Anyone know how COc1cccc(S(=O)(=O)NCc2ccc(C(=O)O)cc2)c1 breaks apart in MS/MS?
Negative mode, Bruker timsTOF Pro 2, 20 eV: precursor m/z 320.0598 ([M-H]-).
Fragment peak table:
strong (>30%): 276.0692 [C14H14NO3S-] 320.0598 [C15H14NO5S-]
medium (5-30%): 156.9969 [C6H5O3S-] 170.0278 [C7H8NO2S-] 171.0119 [C7H7O3S-] 186.0227 [C7H8NO3S-]
weak (<5%): 109.0284 212.1080 256.0966
Collision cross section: 188.2
